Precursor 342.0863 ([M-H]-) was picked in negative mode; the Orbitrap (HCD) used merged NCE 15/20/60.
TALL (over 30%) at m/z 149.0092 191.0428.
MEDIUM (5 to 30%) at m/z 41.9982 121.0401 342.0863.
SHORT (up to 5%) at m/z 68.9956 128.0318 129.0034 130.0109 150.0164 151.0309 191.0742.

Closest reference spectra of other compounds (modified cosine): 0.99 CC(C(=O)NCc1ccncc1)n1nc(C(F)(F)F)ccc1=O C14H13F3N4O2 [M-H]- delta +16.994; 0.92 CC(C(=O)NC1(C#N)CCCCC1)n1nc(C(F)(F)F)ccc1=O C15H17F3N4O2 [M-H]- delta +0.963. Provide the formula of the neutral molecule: C15H13F4N3O2. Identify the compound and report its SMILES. Cc1ccc(F)cc1NC(=O)C(C)n1nc(C(F)(F)F)ccc1=O.
